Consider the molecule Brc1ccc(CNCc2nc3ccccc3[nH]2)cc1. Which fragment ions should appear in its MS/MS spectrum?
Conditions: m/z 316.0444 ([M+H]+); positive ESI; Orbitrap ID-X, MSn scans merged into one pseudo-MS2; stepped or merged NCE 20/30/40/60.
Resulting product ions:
Intense [>30%]	119.0602 [C7H7N2+] 131.0603 [C8H7N2+] 168.9647 [C7H6Br+] 219.0917 [C15H11N2+] 220.0996 [C15H12N2+] 316.0444 [C15H15BrN3+]
Moderate [5-30%]	51.0229 65.0385 77.0385 [C6H5+] 89.0385 [C7H5+] 90.0463 [C7H6+] 92.0493 95.0491 104.0494 [C7H6N+] 105.0447 218.0839 [C15H10N2+]
Faint [<5%]	53.0386 63.0228 116.0493 [C8H6N+] 163.0542
